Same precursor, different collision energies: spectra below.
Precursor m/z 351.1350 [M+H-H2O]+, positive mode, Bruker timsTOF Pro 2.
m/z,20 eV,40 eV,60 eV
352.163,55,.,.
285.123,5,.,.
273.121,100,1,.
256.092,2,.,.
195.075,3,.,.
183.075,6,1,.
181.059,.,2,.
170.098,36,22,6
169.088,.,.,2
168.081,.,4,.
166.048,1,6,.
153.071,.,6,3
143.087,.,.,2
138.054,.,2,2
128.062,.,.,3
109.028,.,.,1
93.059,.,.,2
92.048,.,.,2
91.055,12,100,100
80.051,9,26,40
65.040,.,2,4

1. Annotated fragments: 91.055 C7H7+
2. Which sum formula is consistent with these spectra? C20H20N2O5
3. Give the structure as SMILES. COc1ccc(CNC(=O)C2CC(=O)N(C)c3ccccc32)cc1C(=O)O
4. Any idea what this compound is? 2-methoxy-5-{[(1-methyl-2-oxo-1,2,3,4-tetrahydroquinolin-4-yl)formamido]methyl}benzoic acid
